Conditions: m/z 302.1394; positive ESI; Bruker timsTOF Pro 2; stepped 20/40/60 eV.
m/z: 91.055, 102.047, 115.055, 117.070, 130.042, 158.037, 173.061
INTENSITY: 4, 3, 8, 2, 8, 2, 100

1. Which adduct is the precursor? [M+H]+
2. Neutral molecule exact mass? 301.1314
3. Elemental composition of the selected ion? C17H20NO4+
4. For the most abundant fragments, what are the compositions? 173.061 C11H9O2+; 130.042 C9H6O+; 115.055 C9H7+; 91.055 C7H7+
5. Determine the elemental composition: C17H19NO4
6. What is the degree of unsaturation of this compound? 9
7. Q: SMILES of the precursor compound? CCc1ccc2occ(C(=O)NC3C(=O)OCC3(C)C)c2c1
